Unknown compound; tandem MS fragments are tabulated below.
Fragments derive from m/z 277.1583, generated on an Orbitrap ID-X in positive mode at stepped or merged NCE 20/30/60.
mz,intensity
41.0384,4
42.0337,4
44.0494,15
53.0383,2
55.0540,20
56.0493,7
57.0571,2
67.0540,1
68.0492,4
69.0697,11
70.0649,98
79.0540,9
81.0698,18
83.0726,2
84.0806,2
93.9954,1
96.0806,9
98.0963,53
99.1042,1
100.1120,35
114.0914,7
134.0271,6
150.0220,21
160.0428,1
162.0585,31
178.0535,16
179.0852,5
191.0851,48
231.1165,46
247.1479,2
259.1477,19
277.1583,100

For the [M+H]+ case the neutral comes to 277.1583 - 1.0073 = 276.1510 Da.
Against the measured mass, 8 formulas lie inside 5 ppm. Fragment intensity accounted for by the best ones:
C10H18F2N6O 0.0 ppm, 100%
C12H24N2O3S +0.9 ppm, 100%
C12H22ClFN4 -2.5 ppm, 59%
C13H17FN6 +4.2 ppm, 79%
Both C12H24N2O3S and C10H18F2N6O account for the product ions equally. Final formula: C12H24N2O3S (+0.9 ppm, RDBE 2).
Peak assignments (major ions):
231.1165 C10H19N2O2S+, loss of C2H6O
191.0851 C7H15N2O2S+, loss of C5H10O
100.1120 C6H14N+, loss of C6H11NO3S
98.0963 C6H12N+, loss of C6H13NO3S
70.0649 C4H8N+, loss of C8H17NO3S; pyrrolinium (proline/pyrrolidine immonium)
Candidate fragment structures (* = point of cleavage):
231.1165 *C1CCCN1S(=O)(=O)N1CCCCCC1
191.0851 *CN(*)S(=O)(=O)N1CCCCCC1
100.1120 *N1CCCCCC1
98.0963 *N1CCCCCC1
Assigned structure O=S(=O)(N1CCCCCC1)N1CCCC1CCO; molecular formula C12H24N2O3S.
